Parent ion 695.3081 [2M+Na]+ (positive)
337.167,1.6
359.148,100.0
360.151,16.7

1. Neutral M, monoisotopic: 336.1586
2. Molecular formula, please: C19H20N4O2
3. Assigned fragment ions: 359.148 C19H20N4NaO2+
4. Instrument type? Bruker timsTOF Pro 2
5. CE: 60 eV
6. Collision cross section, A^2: 256.4
